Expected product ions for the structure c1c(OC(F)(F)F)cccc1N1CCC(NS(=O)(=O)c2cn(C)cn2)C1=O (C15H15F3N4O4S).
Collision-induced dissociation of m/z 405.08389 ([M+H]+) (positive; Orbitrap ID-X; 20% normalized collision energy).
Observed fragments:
45.00798[0.02],83.06027[0.10] <C4H7N2+>,129.01164[0.26] <C4H5N2OS+>,147.02223[0.09] <C4H7N2O2S+>,163.01726[0.09] <C4H7N2O3S+>,188.04890[0.12] <C6H10N3O2S+>,216.06320[0.02] <C10H9F3NO+>,259.06903[0.04] <C11H10F3N2O2+>,405.08389[1.00] <C15H16F3N4O4S+>
